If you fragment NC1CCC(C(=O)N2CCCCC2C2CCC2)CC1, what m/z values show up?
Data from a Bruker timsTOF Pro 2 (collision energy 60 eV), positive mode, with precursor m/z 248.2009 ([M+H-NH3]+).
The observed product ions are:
Tall (>30%): [81.070, 79.054, 77.039]
Medium (5-30%): [67.055, 91.054, 93.070, 95.086]
Short (<5%): [65.039, 100.075]
CCS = 157.2
